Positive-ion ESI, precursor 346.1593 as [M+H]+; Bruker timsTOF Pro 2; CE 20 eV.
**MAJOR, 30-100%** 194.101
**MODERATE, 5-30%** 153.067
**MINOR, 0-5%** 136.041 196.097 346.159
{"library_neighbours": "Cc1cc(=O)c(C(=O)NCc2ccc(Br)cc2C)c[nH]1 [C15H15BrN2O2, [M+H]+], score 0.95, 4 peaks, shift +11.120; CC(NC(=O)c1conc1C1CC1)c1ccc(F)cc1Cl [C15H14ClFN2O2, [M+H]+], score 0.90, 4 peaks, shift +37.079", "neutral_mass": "345.1511", "formula": "C18H23N3O2S", "fragments": "194.101 C11H16NS+, 153.067 C7H9N2O2+", "smiles": "c1(=O)cc(C)[nH]cc1C(=O)NC1(c2nc(C)cs2)CCCCCC1"}
